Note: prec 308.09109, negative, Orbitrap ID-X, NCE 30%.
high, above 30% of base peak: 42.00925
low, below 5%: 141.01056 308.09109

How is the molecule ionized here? [M-H]-
MONOISOTOPIC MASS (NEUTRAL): 309.0993
Suggest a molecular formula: C13H16ClN5O2
Give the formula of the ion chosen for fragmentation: C13H15ClN5O2-
What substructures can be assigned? amide; benzene ring; aryl chloride
Proposed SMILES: CCCn1nnnc1NC(=O)COc1ccc(Cl)cc1C
